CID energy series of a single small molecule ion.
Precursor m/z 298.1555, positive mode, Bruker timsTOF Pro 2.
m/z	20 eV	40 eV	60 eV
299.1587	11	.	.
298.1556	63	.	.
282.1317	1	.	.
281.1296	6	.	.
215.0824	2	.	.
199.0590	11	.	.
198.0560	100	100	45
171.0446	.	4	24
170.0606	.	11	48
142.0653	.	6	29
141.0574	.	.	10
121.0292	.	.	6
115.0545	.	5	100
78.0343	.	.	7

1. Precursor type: [M+H]+
2. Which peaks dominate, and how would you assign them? 198.0560 C12H8NO2+; 171.0446 C11H7O2+; 170.0606 C11H8NO+; 142.0653 C10H8N+; 141.0574 C10H7N+
3. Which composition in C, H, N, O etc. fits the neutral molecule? C17H19N3O2
4. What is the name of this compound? 1-[2-(pyridin-3-yloxy)benzoyl]piperidin-4-amine
5. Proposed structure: NC1CCN(C(=O)c2ccccc2Oc2cccnc2)CC1
